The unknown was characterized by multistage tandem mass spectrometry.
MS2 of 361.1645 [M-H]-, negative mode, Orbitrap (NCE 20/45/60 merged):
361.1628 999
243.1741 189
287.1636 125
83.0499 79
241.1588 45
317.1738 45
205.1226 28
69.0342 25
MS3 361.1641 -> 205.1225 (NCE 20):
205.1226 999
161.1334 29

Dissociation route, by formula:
C20H25O6- -(C7H8O4)-> C13H17O2-
- Suggest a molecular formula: C20H26O6
- Class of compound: Prenol lipids / Terpene lactones
- Top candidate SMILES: CC1CCC23COC(=O)C2=CC(O)CC3C1(C)CCC1=CC(O)OC1=O
